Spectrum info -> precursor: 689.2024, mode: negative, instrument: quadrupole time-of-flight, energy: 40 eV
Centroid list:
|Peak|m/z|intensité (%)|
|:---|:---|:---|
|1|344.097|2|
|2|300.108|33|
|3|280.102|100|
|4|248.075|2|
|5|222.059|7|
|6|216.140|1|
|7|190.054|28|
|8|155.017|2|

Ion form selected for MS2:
[2M-H]-
Which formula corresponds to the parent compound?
C15H20FNO5S
Suggested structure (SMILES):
COC1CC(CCNS(=O)(=O)c2cc(C)cc(C(=O)O)c2F)C1
